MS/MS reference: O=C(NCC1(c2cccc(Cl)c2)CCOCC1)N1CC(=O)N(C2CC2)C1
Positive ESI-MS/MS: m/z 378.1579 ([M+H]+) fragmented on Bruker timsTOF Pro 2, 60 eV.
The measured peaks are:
productMz=70.066 int=27, productMz=89.040 int=4, productMz=115.055 int=7, productMz=116.063 int=4, productMz=125.016 int=100, productMz=127.055 int=15, productMz=128.063 int=26, productMz=130.078 int=12, productMz=141.070 int=12, productMz=149.015 int=5, productMz=156.094 int=10, productMz=162.023 int=6, productMz=163.032 int=11, productMz=165.047 int=9
Collision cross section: 193.5
